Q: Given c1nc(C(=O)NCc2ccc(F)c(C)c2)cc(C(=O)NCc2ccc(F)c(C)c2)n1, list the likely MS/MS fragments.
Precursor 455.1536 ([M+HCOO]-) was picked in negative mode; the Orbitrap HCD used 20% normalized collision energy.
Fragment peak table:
+++ (> 30 %) at m/z 409.1465 [C22H19F2N4O2-].
++ (5–30 %) at m/z 44.9977.
+ (≤ 5 %) at m/z 244.0867.
